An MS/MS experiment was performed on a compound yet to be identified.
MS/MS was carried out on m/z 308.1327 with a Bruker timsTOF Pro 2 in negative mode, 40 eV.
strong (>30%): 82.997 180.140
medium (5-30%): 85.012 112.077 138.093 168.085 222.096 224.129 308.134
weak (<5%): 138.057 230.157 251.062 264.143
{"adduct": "[M-H]-", "neutral_mass": "309.1399", "precursor_ion": "C16H22NO3S-", "fragments": "222.096 C12H16NOS-; 180.140 C11H18NO-; 82.997 C4H3S-", "formula": "C16H23NO3S", "rdbe": "6", "groups": "carboxylic acid, amide, thiophene", "smiles": "CC(C)CC(NC(=O)C1CCC(C(=O)O)C1)c1cccs1"}
